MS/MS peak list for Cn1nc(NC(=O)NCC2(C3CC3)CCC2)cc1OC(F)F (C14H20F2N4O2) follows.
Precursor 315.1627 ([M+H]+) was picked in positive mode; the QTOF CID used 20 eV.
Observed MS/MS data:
[109.102, int 134 [C8H13+] / 126.129, int 24 [C8H16N+] / 140.046, int 27 [C5H6N3O2+] / 190.043, int 999 [C6H6F2N3O2+] / 207.069, int 366 [C6H9F2N4O2+] / 219.070, int 202 [C7H9F2N4O2+]]
